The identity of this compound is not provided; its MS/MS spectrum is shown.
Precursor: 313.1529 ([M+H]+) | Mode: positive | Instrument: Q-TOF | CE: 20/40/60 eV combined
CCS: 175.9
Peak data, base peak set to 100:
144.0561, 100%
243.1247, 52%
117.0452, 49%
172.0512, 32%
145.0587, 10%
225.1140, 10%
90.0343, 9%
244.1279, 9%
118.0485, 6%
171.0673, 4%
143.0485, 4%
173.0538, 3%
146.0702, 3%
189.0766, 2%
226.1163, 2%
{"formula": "C14H16N8O", "smiles": "CCCC(NC(=O)c1cccc(-n2cccn2)n1)c1nnn[nH]1", "name": "6-(1H-pyrazol-1-yl)-N-[1-(1H-1,2,3,4-tetrazol-5-yl)butyl]pyridine-2-carboxamide"}
